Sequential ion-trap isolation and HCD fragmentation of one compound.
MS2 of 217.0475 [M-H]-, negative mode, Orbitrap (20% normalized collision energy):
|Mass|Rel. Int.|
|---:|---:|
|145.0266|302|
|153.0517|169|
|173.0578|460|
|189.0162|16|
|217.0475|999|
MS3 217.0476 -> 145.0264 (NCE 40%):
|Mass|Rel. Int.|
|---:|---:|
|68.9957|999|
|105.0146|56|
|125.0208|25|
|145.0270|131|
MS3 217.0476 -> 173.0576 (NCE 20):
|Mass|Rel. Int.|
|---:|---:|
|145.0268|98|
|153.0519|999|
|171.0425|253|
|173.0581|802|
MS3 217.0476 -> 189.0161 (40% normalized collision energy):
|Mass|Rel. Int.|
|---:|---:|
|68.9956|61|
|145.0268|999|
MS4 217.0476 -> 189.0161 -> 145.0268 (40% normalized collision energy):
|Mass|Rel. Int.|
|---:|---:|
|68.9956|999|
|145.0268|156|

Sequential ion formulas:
C10H8F3O2- -(C3H4O2)-> C7H4F3-
C10H8F3O2- -(CO2)-> C9H8F3-
C10H8F3O2- -(C2H4)-> C8H4F3O2- -(CO2)-> C7H4F3-
Formula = C10H9F3O2
Smiles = O=C(O)CCc1cccc(C(F)(F)F)c1
